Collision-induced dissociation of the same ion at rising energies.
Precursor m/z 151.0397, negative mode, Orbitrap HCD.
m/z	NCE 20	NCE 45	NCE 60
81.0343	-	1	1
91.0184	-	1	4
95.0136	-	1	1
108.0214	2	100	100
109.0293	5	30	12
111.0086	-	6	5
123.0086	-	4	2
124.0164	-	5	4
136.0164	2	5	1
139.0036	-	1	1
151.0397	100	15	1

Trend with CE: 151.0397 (C8H7O3-) dominant early, 108.0214 (C6H4O2-) dominant late.
1. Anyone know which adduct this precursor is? [M-H]-
2. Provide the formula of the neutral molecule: C8H8O3
3. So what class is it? Carbonyl compounds
4. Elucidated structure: CC(=O)c1ccc(O)c(O)c1
5. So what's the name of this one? 3',4'-Dihydroxyacetophenone
